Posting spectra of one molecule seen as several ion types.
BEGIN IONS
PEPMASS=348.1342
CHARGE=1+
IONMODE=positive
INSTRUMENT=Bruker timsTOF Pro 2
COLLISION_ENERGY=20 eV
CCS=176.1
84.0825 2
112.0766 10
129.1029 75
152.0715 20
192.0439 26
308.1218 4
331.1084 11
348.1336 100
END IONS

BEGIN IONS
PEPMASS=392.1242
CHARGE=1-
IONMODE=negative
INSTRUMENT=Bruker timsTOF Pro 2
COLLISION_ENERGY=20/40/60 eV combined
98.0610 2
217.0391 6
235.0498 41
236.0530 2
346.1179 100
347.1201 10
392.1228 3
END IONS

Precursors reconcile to 347.1269 from 348.1342 as [M+H]+; 347.1260 from 392.1242 as [M+HCOO]-.
{"formula": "C15H17F4N3O2", "fragments": "from the [M+H]+ precursor, 331.1084 C15H15F4N2O2+; 308.1218 C15H16F2N3O2+; 152.0715 C8H10NO2+; 129.1029 C6H13N2O+; 112.0766 C6H10NO+", "smiles": "C(=O)(CNc1ccc(F)c(C(F)(F)F)c1)N1CCCC(C(N)=O)C1", "name": "1-(2-{[4-fluoro-3-(trifluoromethyl)phenyl]amino}acetyl)piperidine-3-carboxamide"}
